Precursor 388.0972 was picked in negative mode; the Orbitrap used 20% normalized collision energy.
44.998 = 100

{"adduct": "[M+HCOO]-", "candidate_formulas": "C17H17N3O3S (-0.2 ppm), C16H19ClFNO4 (+1.0 ppm), C13H20ClF2NO5 (-2.4 ppm), C18H10FN7 (+2.4 ppm), C12H12F3N7O2 (-4.3 ppm); 40 CHNOPSFCl formulas within 5 ppm", "formula": "C17H17N3O3S", "smiles": "N#Cc1cccc(Cn2cc(S(=O)(=O)N3CCCC3)ccc2=O)c1", "name": "3-{[2-OXO-5-(PYRROLIDINE-1-SULFONYL)-1,2-DIHYDROPYRIDIN-1-YL]METHYL}BENZONITRILE"}
